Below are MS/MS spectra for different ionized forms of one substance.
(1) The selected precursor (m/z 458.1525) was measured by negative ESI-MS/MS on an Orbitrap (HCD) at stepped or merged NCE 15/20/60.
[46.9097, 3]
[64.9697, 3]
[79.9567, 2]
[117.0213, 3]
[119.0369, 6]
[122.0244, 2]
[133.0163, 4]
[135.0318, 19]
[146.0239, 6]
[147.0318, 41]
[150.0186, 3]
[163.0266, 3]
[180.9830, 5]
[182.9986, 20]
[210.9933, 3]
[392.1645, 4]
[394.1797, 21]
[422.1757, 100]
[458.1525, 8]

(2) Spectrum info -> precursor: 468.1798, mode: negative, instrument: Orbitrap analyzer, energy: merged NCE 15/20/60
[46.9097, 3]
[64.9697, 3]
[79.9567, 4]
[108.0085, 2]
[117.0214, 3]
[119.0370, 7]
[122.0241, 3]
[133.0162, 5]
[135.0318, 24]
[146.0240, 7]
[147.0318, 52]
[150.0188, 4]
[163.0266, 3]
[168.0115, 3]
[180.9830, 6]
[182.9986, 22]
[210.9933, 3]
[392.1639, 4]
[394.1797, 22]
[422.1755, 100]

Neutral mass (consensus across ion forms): 423.1831 from 458.1525 as [M+Cl]-, 423.1816 from 468.1798 as [M+HCOO]-
1. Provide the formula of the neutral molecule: C20H29N3O5S
2. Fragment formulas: from the [M+HCOO]- precursor, 394.1797 C19H28N3O4S-, 147.0318 C8H5NO2-, 135.0318 C7H5NO2-, 133.0162 C7H3NO2-, 119.0370 C7H5NO-
3. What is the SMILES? c1cc(S(=O)(=O)N2CCC(C(=O)N(CCC)CCC)CC2)cc2c1OCC(=O)N2
